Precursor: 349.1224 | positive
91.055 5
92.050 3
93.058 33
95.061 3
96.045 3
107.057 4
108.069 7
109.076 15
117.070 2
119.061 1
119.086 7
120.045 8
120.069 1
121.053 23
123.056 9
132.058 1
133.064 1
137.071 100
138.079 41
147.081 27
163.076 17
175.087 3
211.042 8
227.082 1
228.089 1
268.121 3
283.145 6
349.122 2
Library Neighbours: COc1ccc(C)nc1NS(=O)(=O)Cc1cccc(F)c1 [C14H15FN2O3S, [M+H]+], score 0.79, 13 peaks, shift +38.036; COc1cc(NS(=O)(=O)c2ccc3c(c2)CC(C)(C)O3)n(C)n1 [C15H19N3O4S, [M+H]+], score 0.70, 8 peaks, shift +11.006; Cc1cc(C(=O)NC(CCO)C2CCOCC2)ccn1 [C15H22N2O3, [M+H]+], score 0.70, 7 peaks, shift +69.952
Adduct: [M+H]+
Formula: C17H20N2O4S
Fragments: 211.042 C10H11O3S+, 147.081 C10H11O+, 138.079 C7H10N2O+, 137.071 C7H9N2O+, 123.056 C6H7N2O+, 121.053 C7H7NO+, 109.076 C6H9N2+, 93.058 C6H7N+
Groups: methoxy, sulfonamide, benzene ring, pyridine
Smiles: COc1ccc(C)nc1NS(=O)(=O)c1ccc2c(c1)CC(C)(C)O2
Instrument: Bruker timsTOF Pro 2
Collision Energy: 40 eV
Ccs: 185.8
